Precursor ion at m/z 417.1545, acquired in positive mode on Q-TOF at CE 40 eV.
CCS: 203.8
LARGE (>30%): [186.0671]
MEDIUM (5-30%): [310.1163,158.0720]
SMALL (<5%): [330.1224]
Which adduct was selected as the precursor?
[M+H]+
Candidate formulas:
C21H19F3N4O2 (+2.9 ppm), C13H26F5N2O5P (-6.6 ppm), C13H27Cl2FN8S (+7.6 ppm); 179 CHNOPSFCl formulas within 10 ppm
Composition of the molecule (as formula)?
C21H19F3N4O2
Identify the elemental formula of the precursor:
C21H20F3N4O2+
Contained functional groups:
amide, benzene ring, morpholine, trifluoromethyl
Tentative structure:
Cn1cnc(-c2ccc(C(=O)N3CCOC(c4ccc(C(F)(F)F)cc4)C3)cc2)n1
Name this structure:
4-[4-(1-methyl-1H-1,2,4-triazol-3-yl)benzoyl]-2-[4-(trifluoromethyl)phenyl]morpholine
